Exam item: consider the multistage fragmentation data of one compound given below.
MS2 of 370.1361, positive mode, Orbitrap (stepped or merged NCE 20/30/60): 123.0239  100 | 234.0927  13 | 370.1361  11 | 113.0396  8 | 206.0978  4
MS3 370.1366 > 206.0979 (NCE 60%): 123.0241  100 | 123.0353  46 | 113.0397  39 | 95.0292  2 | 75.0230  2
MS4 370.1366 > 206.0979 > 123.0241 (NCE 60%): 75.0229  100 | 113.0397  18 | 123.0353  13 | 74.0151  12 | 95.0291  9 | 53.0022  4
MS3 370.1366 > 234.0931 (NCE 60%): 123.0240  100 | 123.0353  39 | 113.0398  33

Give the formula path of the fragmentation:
C20H18F2N3O2+ -(C8H5FN2O)-> C12H13FNO+ -(C5H9N)-> C7H4FO+
Adduct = [M+H]+
Formula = C20H17F2N3O2
Name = (R)-ADX-47273
Smiles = O=C(c1ccc(F)cc1)N1CCCC(c2nc(-c3ccc(F)cc3)no2)C1
